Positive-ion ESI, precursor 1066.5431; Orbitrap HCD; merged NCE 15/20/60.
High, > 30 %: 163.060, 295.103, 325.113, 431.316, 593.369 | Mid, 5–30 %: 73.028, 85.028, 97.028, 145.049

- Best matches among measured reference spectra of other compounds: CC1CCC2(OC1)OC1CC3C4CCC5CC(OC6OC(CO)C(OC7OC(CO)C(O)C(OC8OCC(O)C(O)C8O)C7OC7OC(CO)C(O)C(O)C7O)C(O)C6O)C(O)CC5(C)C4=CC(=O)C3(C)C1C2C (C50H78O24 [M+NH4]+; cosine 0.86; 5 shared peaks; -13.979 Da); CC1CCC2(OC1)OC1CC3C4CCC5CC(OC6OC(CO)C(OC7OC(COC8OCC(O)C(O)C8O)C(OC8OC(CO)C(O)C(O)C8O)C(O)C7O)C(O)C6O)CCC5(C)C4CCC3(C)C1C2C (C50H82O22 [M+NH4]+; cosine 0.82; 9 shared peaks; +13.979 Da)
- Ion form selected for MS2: [M+NH4]+
- Which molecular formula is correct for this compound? C50H80O23
- What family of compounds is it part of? Steroids and steroid derivatives
- Which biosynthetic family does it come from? Terpenoids > Steroids
- Report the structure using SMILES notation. CC1CCC2(OC1)OC1CC3C4CCC5CC(OC6OC(CO)C(OC7OC(CO)C(O)C(OC8OCC(O)C(O)C8O)C7OC7OC(CO)C(O)C(O)C7O)C(O)C6O)CCC5(C)C4CC(=O)C3(C)C1C2C
- Any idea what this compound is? Terrestrosin D
- Source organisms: Tribulus terrestris, Chlorophytum malayense, Hosta sieboldii, Hosta longipes and 2 more
